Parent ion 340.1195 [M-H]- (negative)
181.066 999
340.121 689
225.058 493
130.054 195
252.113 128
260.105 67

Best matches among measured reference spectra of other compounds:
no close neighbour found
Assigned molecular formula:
C19H19NO5
Neutral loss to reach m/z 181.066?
C6H9NO4
Connectivity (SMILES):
Cc1c(C(=O)N2CC(O)C(O)C(O)C2)oc2c1ccc1ccccc12
Instrument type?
Bruker timsTOF Pro 2
Which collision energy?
20 eV
Collision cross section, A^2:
185.6
